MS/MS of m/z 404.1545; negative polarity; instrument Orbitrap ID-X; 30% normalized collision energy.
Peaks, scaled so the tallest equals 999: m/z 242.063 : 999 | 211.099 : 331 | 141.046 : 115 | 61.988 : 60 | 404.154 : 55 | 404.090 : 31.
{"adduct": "[M-H]-", "formula": "C22H23N5OS", "precursor_ion": "C22H22N5OS-", "smiles": "CCn1c(SCC(=O)NCCc2ccccc2)nnc1-c1c[nH]c2ccccc12"}
